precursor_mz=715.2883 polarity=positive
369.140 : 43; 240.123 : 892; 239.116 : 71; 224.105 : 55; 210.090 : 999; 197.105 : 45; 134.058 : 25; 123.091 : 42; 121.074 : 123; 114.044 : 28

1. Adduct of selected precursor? [2M+Na]+
2. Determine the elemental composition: C19H20F2N2O2
3. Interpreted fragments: 239.116 C13H16N2NaO+, 224.105 C13H15NNaO+, 197.105 C11H14N2Na+, 123.091 C7H11N2+, 121.074 C5H10N2Na+
4. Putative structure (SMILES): C(Oc1ccc(F)c(F)c1)(C(=O)N1CCC(CN)C1)c1ccccc1
5. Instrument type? Bruker timsTOF Pro 2
6. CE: 60 eV
7. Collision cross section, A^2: 262.1
